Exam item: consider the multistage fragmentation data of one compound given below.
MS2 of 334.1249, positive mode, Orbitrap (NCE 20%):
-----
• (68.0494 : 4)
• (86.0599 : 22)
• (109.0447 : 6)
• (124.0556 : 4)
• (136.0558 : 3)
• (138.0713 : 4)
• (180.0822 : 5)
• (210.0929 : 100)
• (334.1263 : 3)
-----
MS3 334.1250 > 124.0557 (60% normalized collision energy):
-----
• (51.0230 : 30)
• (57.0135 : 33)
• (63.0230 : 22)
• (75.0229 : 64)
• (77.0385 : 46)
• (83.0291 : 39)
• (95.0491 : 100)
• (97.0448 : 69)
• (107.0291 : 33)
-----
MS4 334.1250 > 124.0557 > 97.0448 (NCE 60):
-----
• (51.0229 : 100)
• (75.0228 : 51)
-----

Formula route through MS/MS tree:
C18H18F2NO3+ -(C11H11FO3)-> C7H7FN+ -(CHN)-> C6H6F+
{"adduct": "[M+H]+", "formula": "C18H17F2NO3", "smiles": "OCC12COC(c3ccc(F)cc3)N1C(c1ccc(F)cc1)OC2"}
